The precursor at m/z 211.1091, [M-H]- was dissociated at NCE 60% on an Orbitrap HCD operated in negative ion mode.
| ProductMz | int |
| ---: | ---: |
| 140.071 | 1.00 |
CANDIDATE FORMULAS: C10H16N2O3 (+1.3 ppm), C8H18F2N2S (+2.4 ppm), C7H17FN2O4 (-4.0 ppm)
FORMULA: C10H16N2O3
SMILES: CCNC(=O)N1C2CCC(C2)C1C(=O)O
